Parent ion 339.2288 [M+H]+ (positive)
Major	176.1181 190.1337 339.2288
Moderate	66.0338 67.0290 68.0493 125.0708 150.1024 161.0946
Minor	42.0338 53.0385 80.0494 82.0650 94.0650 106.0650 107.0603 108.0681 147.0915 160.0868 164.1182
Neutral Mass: 338.2219
Formula: C19H26N6
Fragments: 190.1337 C11H16N3+, 176.1181 C10H14N3+, 164.1182 C9H14N3+, 161.0946 C9H11N3+, 150.1024 C8H12N3+, 107.0603 C6H7N2+, 68.0493 C4H6N+, 66.0338 C4H4N+
Smiles: Cc1cc(C)nc(N2CCN(c3nc(C4CC4)nc(C)c3C)CC2)n1
Instrument: Orbitrap ID-X, MSn scans merged into one pseudo-MS2
Collision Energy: stepped or merged NCE 20/40/45/60
